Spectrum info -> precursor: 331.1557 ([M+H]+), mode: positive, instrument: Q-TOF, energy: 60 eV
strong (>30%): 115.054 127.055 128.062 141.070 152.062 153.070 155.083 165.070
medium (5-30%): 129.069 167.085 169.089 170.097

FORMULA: C20H18N4O
SMILES: O=C(Cn1nnc2ccccc21)NCCc1cccc2ccccc12
